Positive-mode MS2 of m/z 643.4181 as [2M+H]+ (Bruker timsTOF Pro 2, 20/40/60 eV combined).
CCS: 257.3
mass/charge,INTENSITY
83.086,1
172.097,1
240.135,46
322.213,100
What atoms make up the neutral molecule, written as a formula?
C17H27N3O3
Looking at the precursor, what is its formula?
C34H55N6O6+
Candidate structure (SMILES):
CC1(OCC(=O)NC2CC(Cn3ccnc3)CC2O)CCCC1
